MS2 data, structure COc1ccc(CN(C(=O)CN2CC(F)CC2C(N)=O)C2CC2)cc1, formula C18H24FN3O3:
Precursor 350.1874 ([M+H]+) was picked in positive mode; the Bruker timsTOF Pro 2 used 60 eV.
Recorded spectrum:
> 30 %: 121.065 [C8H9O+] | 5–30 %: 77.039 / 78.047 / 88.056 [C4H7FN+] / 91.055 [C7H7+] | ≤ 5 %: 106.042
Collision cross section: 185.2
